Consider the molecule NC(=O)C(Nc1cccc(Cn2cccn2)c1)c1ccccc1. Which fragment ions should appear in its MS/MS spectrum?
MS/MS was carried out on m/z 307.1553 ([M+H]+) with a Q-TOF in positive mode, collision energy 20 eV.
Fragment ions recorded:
[106.066:0.087|134.062:0.048|194.097:0.462|195.105:0.767|222.091:0.038|239.118:1.000|262.134:0.403|307.156:0.119]
Collision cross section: 170.1
